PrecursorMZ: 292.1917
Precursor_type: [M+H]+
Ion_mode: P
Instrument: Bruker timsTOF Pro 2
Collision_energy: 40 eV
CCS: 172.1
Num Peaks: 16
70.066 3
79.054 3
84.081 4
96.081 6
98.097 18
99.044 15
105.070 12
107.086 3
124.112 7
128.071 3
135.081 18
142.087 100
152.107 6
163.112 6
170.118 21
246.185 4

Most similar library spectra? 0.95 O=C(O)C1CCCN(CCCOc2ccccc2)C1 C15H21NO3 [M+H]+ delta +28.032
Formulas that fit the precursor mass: C14H26FNO4 (-0.6 ppm), C17H25NO3 (+3.4 ppm), C14H29NO3S (-8.2 ppm), C12H23F2N5O (-9.1 ppm); 10 CHNOPSFCl formulas within 10 ppm
Formula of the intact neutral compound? C17H25NO3
Peak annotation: 170.118 C9H16NO2+; 142.087 C7H12NO2+; 135.081 C9H11O+
Which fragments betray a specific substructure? 84.081 = tetrahydropyridinium (piperidine type)
Candidate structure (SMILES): C(CCN1CCCC(C(=O)O)C1)Oc1cc(C)cc(C)c1
State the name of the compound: 1-[3-(3,5-dimethylphenoxy)propyl]piperidine-3-carboxylic acid
